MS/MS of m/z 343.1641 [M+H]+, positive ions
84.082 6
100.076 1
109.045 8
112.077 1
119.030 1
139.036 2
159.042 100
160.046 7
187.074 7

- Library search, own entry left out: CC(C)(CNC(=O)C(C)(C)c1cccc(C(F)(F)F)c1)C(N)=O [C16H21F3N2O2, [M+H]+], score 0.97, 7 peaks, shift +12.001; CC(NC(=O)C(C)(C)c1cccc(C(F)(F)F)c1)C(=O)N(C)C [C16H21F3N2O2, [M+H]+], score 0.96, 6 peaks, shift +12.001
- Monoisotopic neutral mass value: 342.1555
- Empirical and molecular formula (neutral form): C17H21F3N2O2
- Label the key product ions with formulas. 187.074 C10H10F3+; 84.082 C5H10N+
- Unsaturation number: 7
- Please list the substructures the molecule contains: amide, benzene ring, piperidine, trifluoromethyl
- SMILES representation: CC(C)(C(=O)N1CCCC(C(N)=O)C1)c1cccc(C(F)(F)F)c1
- Instrument: Bruker timsTOF Pro 2
- Energy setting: 60 eV
